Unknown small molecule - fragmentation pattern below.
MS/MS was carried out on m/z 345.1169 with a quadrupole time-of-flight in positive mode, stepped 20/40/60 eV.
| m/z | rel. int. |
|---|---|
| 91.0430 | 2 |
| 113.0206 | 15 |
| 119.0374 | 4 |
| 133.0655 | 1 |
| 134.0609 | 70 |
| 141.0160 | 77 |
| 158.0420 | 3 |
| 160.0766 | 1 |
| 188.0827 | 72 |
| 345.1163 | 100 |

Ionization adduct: [M+H]+
Give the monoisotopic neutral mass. 344.1085
MS2 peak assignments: 141.0160 C7H3F2O+; 113.0206 C6H3F2+
State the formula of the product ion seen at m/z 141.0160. C7H3F2O+
Assigned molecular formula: C17H14F2N4O2
What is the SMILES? COc1ccc(-c2nc(CNC(=O)c3c(F)cccc3F)n[nH]2)cc1
Name: 2,6-difluoro-N-{[5-(4-methoxyphenyl)-1H-1,2,4-triazol-3-yl]methyl}benzamide
